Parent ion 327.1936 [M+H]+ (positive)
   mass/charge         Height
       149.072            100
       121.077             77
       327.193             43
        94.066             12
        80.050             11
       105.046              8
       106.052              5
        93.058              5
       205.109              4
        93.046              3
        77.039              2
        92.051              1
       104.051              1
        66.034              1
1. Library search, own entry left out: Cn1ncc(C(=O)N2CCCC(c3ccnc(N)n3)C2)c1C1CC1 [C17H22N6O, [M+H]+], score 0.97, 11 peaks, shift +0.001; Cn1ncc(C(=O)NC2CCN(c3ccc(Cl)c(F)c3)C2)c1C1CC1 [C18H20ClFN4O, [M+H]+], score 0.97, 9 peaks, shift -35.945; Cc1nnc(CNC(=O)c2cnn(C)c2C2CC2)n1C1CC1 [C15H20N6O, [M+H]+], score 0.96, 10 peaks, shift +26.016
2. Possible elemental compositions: C17H22N6O (+2.5 ppm), C15H27N4O2P (-2.6 ppm), C19H31ClS (+8.7 ppm); 33 CHNOPSFCl formulas within 10 ppm
3. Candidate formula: C17H22N6O
4. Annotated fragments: 149.072 C8H9N2O+; 121.077 C7H9N2+; 105.046 C6H5N2+; 94.066 C6H8N+; 80.050 C5H6N+
5. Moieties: amide; pyrazole
6. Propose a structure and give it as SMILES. Cn1ncc(C(=O)N2CCCN(c3cccnn3)CC2)c1C1CC1
7. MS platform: Bruker timsTOF Pro 2
8. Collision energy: 20/40/60 eV combined
9. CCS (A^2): 173.7
